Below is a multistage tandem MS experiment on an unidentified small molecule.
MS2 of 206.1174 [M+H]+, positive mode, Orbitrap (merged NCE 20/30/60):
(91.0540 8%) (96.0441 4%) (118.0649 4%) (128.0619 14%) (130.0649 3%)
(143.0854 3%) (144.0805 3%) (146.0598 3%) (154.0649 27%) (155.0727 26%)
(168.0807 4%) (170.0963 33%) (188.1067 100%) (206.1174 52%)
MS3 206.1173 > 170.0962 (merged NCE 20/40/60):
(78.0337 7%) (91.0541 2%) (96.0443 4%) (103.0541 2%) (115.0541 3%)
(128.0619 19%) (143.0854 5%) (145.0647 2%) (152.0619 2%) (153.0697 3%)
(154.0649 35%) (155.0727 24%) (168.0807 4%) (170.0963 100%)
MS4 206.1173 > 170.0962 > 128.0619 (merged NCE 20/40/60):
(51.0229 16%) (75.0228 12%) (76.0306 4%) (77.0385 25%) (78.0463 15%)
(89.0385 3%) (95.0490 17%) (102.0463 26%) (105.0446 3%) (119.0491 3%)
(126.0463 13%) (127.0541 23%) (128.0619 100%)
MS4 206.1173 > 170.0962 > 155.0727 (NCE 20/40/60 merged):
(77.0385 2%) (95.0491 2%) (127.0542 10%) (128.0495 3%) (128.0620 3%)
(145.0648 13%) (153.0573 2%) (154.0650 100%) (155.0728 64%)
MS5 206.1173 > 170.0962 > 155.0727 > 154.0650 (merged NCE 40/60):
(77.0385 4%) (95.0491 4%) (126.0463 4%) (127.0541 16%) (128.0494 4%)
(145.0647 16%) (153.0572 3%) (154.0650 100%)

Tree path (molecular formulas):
C12H16NO2+ -(H4O2)-> C12H12N+ -(C2H4N)-> C10H8+
C12H16NO2+ -(H4O2)-> C12H12N+ -(CH3)-> C11H9N+ -(H)-> C11H8N+
- What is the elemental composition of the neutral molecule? C12H15NO2
- What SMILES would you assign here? Cc1ccc(N2CCCC2)c(C(=O)O)c1
